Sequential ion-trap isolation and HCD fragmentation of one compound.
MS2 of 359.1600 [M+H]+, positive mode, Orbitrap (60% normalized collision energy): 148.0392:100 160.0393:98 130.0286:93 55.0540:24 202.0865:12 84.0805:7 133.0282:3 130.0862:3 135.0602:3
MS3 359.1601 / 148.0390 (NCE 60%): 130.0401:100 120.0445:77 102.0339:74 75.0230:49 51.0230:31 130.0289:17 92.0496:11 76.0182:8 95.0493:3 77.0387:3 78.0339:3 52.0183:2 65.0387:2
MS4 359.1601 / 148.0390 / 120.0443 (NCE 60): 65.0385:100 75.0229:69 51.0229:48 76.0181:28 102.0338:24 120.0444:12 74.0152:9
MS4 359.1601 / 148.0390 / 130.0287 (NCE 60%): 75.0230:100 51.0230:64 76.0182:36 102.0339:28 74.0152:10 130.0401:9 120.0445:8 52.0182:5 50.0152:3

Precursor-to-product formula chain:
C19H23N2O5+, minus C11H17NO3 gives C8H6NO2+, minus CO gives C7H6NO+
C19H23N2O5+, minus C11H17NO3 gives C8H6NO2+, minus H2O gives C8H4NO+
Formula	C19H22N2O5
Smiles	CC(C)C(C(=O)N1CCC(C)(C(=O)O)C1)N1C(=O)c2ccccc2C1=O
